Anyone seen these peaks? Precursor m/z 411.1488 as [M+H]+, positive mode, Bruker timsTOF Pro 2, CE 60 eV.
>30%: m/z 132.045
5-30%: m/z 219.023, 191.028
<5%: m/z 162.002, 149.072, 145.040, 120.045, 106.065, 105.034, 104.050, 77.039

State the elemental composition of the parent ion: C21H23N4O3S+
Single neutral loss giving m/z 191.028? C12H16N2O2
Anyone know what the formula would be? C21H22N4O3S
From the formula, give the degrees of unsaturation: 13
Functional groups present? amide, thioether, benzene ring, pyrimidine
Write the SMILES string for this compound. CC(C)Cn1c(SCC(=O)Nc2ccc(C(N)=O)cc2)nc2ccccc2c1=O
Q: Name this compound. 4-(2-{[3-(2-methylpropyl)-4-oxo-3,4-dihydroquinazolin-2-yl]sulfanyl}acetamido)benzamide
